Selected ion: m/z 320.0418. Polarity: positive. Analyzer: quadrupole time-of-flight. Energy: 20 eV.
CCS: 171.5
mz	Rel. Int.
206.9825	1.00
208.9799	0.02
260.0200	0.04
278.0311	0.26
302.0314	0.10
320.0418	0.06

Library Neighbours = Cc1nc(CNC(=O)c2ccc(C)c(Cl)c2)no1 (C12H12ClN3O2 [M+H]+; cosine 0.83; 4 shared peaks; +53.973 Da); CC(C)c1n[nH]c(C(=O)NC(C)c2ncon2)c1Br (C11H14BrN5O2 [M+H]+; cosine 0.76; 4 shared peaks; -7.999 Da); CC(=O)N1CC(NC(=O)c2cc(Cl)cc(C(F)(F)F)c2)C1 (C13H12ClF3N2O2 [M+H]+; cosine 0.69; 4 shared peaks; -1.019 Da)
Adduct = [M+H]+
Formula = C12H9ClF3N3O2
Fragments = 302.0314 C12H8ClF3N3O+, 278.0311 C10H8ClF3N3O+, 260.0200 C10H6ClF3N3+, 206.9825 C8H3ClF3O+
Groups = amide, benzene ring, trifluoromethyl, aryl chloride
Smiles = Cc1nc(CNC(=O)c2cc(Cl)cc(C(F)(F)F)c2)no1
Name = 3-chloro-N-[(5-methyl-1,2,4-oxadiazol-3-yl)methyl]-5-(trifluoromethyl)benzamide
